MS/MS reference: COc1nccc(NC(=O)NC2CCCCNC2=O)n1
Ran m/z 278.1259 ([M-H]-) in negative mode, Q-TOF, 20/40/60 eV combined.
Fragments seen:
{"moz": [92.026,109.028,124.051,153.067],
 "RelativeIntensity": [3,13,100,21],
 "assignment": ["C4H2N3-","C6H5O2-","C5H6N3O-","C7H9N2O2-"]}
